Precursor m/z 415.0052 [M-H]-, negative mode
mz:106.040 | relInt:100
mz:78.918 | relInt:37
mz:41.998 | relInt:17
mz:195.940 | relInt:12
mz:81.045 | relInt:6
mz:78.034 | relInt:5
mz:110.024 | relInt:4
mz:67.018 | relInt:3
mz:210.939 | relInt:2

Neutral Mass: 416.0120
Formula: C17H13BrN4O4
Diagnostic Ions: 78.918 = bromide, 41.998 = cyanate
Smiles: Cc1cc(C(=O)NN=Cc2cc(Br)ccc2OC(=O)c2ccco2)n[nH]1
Instrument: Orbitrap ID-X
Collision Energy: NCE 60%
